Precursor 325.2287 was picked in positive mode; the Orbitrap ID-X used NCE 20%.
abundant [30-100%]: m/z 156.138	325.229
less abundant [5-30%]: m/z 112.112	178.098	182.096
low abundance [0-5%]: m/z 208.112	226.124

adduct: [M+H]+
candidate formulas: C19H33O2P (-1.2 ppm), C11H29FN8S (-1.8 ppm), C21H28N2O (+3.9 ppm); 8 CHNOPSFCl formulas within 5 ppm
formula: C21H28N2O
smiles: c1cccc(N(CC(O)CN2CCCCCC2)c2ccccc2)c1
